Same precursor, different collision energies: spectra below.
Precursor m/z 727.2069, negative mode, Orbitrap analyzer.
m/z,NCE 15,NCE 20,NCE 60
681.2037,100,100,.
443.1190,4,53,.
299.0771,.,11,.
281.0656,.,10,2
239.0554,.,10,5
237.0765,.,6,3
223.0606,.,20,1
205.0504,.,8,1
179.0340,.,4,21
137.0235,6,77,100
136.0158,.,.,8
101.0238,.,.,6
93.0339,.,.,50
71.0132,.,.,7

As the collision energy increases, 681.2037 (C31H37O17-) gives way to 137.0235 (C7H5O3-) as the dominant ion.
adduct: [M+HCOO]-
formula: C31H38O17
smiles: COc1cc(C=CC(=O)OC2C(O)C(CO)OC2(CO)OC2OC(COC(=O)c3ccc(O)cc3)C(O)C(O)C2O)cc(OC)c1OC
name: Tenuifoliside A
main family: Polygalaceae
